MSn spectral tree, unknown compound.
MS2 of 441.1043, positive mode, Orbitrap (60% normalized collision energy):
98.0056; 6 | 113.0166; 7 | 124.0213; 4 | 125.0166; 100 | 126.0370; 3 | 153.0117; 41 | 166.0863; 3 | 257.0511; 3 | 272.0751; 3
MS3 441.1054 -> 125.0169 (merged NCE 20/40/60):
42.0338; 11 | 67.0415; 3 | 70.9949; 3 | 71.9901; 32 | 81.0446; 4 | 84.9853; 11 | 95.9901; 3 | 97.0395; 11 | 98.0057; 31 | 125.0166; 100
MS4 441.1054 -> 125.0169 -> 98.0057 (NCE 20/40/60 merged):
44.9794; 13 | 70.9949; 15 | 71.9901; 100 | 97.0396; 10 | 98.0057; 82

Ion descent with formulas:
C21H21N4O3S2+ -(C16H16N2O3S)-> C5H5N2S+ -(CHN)-> C4H4NS+
Question: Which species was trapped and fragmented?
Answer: [M+H]+
Question: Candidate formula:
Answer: C21H20N4O3S2
Question: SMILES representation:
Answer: COc1cccc(C2CC(c3cccs3)=NN2C(=O)CSc2ncccn2)c1OC
